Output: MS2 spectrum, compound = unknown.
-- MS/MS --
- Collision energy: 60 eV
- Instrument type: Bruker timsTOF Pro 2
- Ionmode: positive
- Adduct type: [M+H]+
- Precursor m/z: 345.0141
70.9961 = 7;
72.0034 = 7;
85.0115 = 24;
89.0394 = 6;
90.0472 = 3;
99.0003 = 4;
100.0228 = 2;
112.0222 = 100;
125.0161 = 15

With [M+H]+ as the ion type, we get M = 345.0141 - 1.0073 = 344.0068.
Even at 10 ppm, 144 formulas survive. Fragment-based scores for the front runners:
C14H8F4N2S2 +0.9 ppm, 100%
C10H8N4O8S +1.6 ppm, 100%
C13H13ClN2O3S2 +3.5 ppm, 100%
No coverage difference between C13H13ClN2O3S2 and C14H8F4N2S2 was observed; formula = C13H13ClN2O3S2 (+3.5 ppm, RDBE 8).
Candidate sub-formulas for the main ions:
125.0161 C5H5N2S+, loss of C8H9ClO3S
112.0222 C5H6NS+, loss of C8H8ClNO3S
99.0003 C5H4Cl+, loss of C8H10N2O3S2
90.0472 C7H6+, loss of C6H8ClN2O3S2
89.0394 C7H5+, loss of C6H9ClN2O3S2
Substructures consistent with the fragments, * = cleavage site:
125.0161 *NCc1ncc(C)s1
112.0222 *Cc1ncc(C)s1
Compound: Cc1cnc(CNS(=O)(=O)c2cc(Cl)cc3c2OCC3)s1; Formula: C13H13ClN2O3S2
A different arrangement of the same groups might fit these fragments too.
